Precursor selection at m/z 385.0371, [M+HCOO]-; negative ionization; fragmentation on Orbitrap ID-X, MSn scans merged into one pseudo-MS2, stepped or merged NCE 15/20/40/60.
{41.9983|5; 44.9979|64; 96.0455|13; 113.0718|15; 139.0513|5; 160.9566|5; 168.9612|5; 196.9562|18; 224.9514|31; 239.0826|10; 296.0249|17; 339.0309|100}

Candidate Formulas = C8H14Cl2N8OS (+0.2 ppm), C15H14Cl2N2O3 (+2.2 ppm), C20H9N2O2P (-3.7 ppm), C7H16F3N4O2PS2 (-4.5 ppm); 68 CHNOPSFCl formulas within 5 ppm
Formula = C15H14Cl2N2O3
Fragments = 339.0309 C15H13Cl2N2O3-, 224.9514 C10H3Cl2O2-, 196.9562 C9H3Cl2O-
Groups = amide; benzene ring; pyrrolidine; furan; aryl chloride
Smiles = NC(=O)C1CCCN1C(=O)Cc1coc2c(Cl)c(Cl)ccc12
